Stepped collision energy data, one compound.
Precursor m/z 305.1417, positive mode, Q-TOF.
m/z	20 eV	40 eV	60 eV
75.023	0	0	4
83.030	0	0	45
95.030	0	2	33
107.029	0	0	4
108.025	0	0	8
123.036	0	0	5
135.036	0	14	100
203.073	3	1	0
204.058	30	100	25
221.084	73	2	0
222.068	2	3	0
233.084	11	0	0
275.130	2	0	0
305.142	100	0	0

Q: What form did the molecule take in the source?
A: [M+H]+
Q: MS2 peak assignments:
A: 233.084 C11H10FN4O+; 221.084 C10H10FN4O+; 204.058 C10H7FN3O+; 95.030 C6H4F+
Q: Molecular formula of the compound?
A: C15H17FN4O2
Q: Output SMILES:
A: Cc1nc(C(=O)NC2CCOCC2)nn1-c1ccc(F)cc1
